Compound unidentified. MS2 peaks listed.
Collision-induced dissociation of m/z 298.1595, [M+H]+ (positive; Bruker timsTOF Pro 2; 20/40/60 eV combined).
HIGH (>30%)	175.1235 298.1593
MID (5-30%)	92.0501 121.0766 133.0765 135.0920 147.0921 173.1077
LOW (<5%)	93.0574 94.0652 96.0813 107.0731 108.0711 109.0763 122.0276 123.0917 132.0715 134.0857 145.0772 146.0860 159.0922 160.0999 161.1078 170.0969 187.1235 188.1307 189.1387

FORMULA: C14H23N3O2S
SMILES: Cc1ccnc(N2CCCC(CN(C)S(C)(=O)=O)C2)c1
